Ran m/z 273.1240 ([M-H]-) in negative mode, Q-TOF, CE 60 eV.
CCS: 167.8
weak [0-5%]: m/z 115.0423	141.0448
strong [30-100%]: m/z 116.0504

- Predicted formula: C15H18N2O3
- What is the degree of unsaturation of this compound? 8
- Suggested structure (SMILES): O=C(NCC1(O)CCOCC1)c1cc2ccccc2[nH]1
